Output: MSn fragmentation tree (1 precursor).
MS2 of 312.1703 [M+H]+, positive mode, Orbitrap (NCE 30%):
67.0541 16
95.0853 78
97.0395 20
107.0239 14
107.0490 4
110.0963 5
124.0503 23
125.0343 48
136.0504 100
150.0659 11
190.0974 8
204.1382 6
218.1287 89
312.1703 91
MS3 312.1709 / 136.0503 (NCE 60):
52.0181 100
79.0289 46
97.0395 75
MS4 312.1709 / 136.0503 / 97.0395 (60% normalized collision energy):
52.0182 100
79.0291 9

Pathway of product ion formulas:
C18H22N3O2+, minus C12H16O gives C6H6N3O+, minus C2HN gives C4H5N2O+
Q: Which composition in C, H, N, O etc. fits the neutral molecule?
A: C18H21N3O2
Q: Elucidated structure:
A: C(=O)(c1cnccn1)N1CCC(CCOc2ccccc2)CC1
Q: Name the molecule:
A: 2-[4-(2-PHENOXYETHYL)PIPERIDINE-1-CARBONYL]PYRAZINE
